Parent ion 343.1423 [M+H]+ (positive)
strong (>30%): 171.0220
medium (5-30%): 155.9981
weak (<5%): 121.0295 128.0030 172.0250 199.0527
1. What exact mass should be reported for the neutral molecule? 342.1346
2. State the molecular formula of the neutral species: C16H23ClN2O4
3. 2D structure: O=C(N)C1C(C)OCCN1Cc1cc(Cl)c(OCC)c(OC)c1
4. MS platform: Bruker timsTOF Pro 2
5. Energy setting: 40 eV
6. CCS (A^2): 181.8
